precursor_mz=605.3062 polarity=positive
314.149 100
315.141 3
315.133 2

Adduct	[2M+Na]+
Formula	C15H21N3O3
Fragments	314.149 C15H21N3NaO3+
Instrument	Bruker timsTOF Pro 2
Collision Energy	20 eV
Ccs	255.3
